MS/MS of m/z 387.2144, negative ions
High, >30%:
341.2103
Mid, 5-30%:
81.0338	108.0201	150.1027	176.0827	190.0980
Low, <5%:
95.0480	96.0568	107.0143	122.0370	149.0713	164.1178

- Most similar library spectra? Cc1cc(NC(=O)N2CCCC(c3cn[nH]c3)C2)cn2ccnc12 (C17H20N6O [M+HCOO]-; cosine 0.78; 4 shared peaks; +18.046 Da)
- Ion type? [M+HCOO]-
- neutral_monoisotopic_mass: 342.2168
- Which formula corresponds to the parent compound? C18H26N6O
- Precursor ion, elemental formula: C19H27N6O3-
- Which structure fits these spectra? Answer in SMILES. Cc1c(NC(=O)Nc2cnn(C(C)C3CC3)c2)cnn1C1CCCC1
- Which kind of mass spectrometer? Bruker timsTOF Pro 2
- Energy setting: stepped 20/40/60 eV
- Collision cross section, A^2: 210.8
